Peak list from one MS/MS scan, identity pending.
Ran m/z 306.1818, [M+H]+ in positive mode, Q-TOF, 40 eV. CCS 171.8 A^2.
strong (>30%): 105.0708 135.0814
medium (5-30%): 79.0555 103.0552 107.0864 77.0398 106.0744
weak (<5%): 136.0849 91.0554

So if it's [M+H]+, the molecule itself is 306.1818 - 1.0073 = 305.1745 Da.
Candidates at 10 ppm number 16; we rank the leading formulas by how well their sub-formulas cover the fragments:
C16H23N3O3 +1.9 ppm, 100%
C10H24N7O2P +5.3 ppm, 96%
C9H20FN9O2 +7.0 ppm, 96%
C14H20FN7 -6.2 ppm, 95%
Of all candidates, C16H23N3O3 explains the product ions best (+1.9 ppm, RDBE 7).
Product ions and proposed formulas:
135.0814 C9H11O+, loss of C7H13N3O2
107.0864 C8H11+, loss of C8H13N3O3
105.0708 C8H9+, loss of C8H15N3O3
103.0552 C8H7+, loss of C8H17N3O3
79.0555 C6H7+, loss of C10H17N3O3
77.0398 C6H5+, loss of C10H19N3O3; phenyl
Substructure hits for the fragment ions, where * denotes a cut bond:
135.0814 *Cc1cc(C)ccc1OC
107.0864 *Cc1cc(C)ccc1*
105.0708 *Cc1cc(C)ccc1*
103.0552 *Cc1cc(C)ccc1*
Confirmed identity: 4-(2-{[(2-methoxy-5-methylphenyl)methyl](methyl)amino}acetyl)piperazin-2-one, C16H23N3O3, COc1ccc(C)cc1CN(C)CC(=O)N1CCNC(=O)C1
Heads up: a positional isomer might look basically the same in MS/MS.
